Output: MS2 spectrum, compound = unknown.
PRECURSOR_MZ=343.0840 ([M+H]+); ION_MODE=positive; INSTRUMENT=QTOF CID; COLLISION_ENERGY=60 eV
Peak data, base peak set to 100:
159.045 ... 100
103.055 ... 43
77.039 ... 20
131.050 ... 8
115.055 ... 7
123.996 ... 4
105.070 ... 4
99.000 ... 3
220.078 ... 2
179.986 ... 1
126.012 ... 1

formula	C18H15ClN2O3
groups	amide, benzene ring, furan, aryl chloride
smiles	c12ccccc1oc(C(=O)Nc1ccc(Cl)c(C(=O)NC)c1)c2C
